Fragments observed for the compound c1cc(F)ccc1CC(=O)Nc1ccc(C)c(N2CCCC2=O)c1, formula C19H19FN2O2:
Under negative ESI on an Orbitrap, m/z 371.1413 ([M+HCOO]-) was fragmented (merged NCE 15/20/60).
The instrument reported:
44.9976,16.2 / 109.0452,10.5 / 135.0244,2.2 / 325.1356,100.0 (C19H18FN2O2-)
